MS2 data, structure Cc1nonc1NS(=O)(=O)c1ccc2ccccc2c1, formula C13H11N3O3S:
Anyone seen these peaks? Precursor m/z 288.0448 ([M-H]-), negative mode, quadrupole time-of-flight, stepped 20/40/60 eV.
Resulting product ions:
288.0443:4 247.0182:5 231.0231:6 207.0122:7 191.0181:100 143.0505:8 127.0555:33
CCS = 163.8
